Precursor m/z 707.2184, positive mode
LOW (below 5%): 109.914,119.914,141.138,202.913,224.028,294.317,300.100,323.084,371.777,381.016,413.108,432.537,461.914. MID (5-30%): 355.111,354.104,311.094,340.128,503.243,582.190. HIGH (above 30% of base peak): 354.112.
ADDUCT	[2M+H]+
NEUTRAL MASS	353.1045
FORMULA	C15H19N3O5S
SMILES	CCC(C)Oc1cccc(S(=O)(=O)Nc2cnn(C)c2C(=O)O)c1
INSTRUMENT	Bruker timsTOF Pro 2
COLLISION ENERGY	20 eV
CCS	255.8
